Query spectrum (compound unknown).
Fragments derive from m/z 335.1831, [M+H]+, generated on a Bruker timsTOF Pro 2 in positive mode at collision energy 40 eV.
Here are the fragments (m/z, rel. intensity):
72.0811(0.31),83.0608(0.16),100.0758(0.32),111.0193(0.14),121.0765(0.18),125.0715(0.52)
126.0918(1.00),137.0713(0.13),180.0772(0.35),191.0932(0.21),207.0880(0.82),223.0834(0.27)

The [M+H]+ assignment implies a neutral mass of 335.1831 - 1.0073 = 334.1758 Da.
The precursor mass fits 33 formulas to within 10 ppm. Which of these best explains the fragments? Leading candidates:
C15H22N6O3 +1.5 ppm, 100%
C10H23ClN10O +4.0 ppm, 95%
C13H21F3N6O +8.8 ppm, 95%
Taking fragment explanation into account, C15H22N6O3 ranks highest (+1.5 ppm; RDBE 8).
Fragment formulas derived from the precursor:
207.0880 C9H11N4O2+, loss of C6H12N2O
180.0772 C8H10N3O2+, loss of C7H13N3O
126.0918 C7H12NO+, loss of C8H11N5O2
125.0715 C6H9N2O+, loss of C9H14N4O2
100.0758 C5H10NO+, loss of C10H13N5O2; methylene-morpholinium
Proposed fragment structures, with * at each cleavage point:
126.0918 *CC1OCCN(CC)C1*
Match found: C15H22N6O3 / CCN1CCOC(CNC(=O)c2nonc2C)C1c1ccnn1C
